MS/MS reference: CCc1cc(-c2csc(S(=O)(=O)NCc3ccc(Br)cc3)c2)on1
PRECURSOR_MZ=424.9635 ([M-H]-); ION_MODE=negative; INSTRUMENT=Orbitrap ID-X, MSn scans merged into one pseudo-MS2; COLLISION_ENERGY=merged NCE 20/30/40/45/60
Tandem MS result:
424.9608 57
178.0323 50
177.0244 10
176.0167 18
150.0011 11
122.9905 26
120.9986 19
94.9957 9
78.9181 11
72.9750 10
64.9695 100
63.9617 19
